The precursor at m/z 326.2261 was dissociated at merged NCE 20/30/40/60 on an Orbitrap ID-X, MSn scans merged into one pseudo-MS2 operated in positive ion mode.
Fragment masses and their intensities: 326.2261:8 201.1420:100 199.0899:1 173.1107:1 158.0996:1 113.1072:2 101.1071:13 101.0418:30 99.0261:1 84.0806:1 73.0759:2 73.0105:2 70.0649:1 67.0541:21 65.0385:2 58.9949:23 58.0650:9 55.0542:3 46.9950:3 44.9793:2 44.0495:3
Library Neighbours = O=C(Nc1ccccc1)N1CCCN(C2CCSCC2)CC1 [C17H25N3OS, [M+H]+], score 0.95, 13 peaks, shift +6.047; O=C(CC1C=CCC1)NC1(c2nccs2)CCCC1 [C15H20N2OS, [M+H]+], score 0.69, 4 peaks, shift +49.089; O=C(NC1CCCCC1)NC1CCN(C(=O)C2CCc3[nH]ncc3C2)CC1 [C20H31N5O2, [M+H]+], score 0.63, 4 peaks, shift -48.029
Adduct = [M+H]+
Formula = C17H31N3OS
Smiles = O=C(NC1CCCCC1)N1CCCN(C2CCSCC2)CC1
